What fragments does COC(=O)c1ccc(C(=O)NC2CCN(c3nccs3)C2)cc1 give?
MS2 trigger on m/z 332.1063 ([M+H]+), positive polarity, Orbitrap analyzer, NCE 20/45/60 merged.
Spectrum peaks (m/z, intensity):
strong (>30%): 163.0386 332.1059
medium (5-30%): 103.0174 135.0437 153.0480
weak (<5%): 113.0164
